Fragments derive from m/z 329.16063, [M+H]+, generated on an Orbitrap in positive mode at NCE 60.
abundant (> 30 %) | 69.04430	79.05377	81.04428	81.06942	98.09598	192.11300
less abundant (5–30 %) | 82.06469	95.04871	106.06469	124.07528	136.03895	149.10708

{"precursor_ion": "C17H21N4O3+", "formula": "C17H20N4O3", "rdbe": "10", "smiles": "O=C(Nc1ccc2c(c1)OCO2)N1CCC(Cn2cccn2)CC1"}
